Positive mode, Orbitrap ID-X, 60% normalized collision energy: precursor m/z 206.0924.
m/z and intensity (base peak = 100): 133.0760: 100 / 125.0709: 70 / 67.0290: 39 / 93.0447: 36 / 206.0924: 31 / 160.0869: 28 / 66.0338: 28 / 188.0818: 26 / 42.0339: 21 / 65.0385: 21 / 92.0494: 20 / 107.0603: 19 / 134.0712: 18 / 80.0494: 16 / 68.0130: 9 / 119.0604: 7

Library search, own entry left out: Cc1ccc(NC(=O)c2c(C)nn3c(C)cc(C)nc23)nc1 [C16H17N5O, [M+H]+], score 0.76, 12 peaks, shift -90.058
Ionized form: [M+H]+
Candidate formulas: C10H11N3O2 (0.0 ppm), C5H12ClN7 (+4.2 ppm)
Formula: C10H11N3O2
Peak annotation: 188.0818 C10H10N3O+; 160.0869 C9H10N3+; 134.0712 C7H8N3+
Putative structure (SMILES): Cc1cc(C)n2nc(C)c(C(=O)O)c2n1
